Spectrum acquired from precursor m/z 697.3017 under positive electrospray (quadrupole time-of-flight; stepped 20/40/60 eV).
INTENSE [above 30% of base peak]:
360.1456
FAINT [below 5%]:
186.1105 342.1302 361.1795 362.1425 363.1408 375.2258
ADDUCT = [2M+Na]+
NEUTRAL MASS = 337.1557
FORMULA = C17H24ClN3O2
PRECURSOR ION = C34H48Cl2N6NaO4+
RDBE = 7
